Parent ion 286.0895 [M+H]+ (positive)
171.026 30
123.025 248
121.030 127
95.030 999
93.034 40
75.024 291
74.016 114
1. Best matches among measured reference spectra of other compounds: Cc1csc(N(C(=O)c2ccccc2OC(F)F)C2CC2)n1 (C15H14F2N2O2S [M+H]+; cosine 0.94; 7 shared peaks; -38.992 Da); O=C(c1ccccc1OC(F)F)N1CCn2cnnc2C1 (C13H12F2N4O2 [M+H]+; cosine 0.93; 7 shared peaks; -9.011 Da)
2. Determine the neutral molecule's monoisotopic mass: 285.0813
3. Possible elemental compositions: C13H13F2NO4 (+3.4 ppm), C7H16ClN5O5 (-6.2 ppm), C9H20NO5PS (+7.9 ppm), C8H20ClN5S2 (-9.3 ppm), C8H16FN3O5S (+9.7 ppm); 32 CHNOPSFCl formulas within 10 ppm
4. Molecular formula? C13H13F2NO4
5. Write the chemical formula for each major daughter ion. 123.025 C7H4FO+
6. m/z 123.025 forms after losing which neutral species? C6H10FNO3
7. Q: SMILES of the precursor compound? O=C(NCC1(C(=O)O)CC1)c1ccccc1OC(F)F
8. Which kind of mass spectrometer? Bruker timsTOF Pro 2
9. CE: 60 eV
10. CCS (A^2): 157.1
